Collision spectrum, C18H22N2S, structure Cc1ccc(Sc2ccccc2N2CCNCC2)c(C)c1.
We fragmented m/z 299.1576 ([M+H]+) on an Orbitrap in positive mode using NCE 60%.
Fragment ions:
strong (>30%): 109.0106 150.0372
medium (5-30%): 44.0495 56.0494 106.0649 117.0572 118.0650 119.0726 120.0808 136.0215 148.0214
weak (<5%): 44.9793 65.0386 91.0541 149.0293 213.0608
